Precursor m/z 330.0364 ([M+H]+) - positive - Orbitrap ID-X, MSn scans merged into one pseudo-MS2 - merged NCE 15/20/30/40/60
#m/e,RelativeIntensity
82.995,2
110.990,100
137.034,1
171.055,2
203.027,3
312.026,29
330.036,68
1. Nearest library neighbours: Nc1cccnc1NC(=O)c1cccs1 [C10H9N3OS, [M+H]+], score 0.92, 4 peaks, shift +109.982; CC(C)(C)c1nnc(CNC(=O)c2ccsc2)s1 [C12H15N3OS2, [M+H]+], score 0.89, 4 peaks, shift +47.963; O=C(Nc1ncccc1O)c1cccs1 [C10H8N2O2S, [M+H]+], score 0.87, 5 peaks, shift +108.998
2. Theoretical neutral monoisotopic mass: 329.0293
3. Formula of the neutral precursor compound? C15H11N3O2S2
4. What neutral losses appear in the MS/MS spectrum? H2O (water) to 312.026
5. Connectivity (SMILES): O=C(Nc1cccc(NC(=O)c2cccs2)n1)c1cccs1
